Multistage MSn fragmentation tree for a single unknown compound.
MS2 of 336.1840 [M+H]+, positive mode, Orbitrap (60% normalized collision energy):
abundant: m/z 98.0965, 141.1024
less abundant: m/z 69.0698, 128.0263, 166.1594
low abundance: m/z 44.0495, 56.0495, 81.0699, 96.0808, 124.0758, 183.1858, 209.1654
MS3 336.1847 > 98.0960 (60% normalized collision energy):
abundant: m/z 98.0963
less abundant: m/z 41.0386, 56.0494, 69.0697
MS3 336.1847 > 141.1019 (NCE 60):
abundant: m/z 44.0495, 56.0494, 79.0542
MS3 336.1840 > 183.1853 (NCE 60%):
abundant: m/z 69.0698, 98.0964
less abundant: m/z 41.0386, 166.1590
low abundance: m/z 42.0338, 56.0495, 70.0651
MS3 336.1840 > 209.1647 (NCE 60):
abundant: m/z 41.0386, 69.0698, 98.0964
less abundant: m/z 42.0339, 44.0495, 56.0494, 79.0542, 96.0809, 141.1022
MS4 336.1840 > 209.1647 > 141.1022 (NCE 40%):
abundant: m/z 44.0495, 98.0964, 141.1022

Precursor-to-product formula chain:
C18H27ClN3O+ -(C12H15ClN2O)-> C6H12N+
C18H27ClN3O+ -(C11H14ClN)-> C7H13N2O+
C18H27ClN3O+ -(C7H4ClNO)-> C11H23N2+
C18H27ClN3O+ -(C6H6ClN)-> C12H21N2O+ -(C5H8)-> C7H13N2O+
1. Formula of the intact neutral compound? C18H26ClN3O
2. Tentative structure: O=C(NCC1CCN(C2CCCC2)CC1)Nc1ccccc1Cl
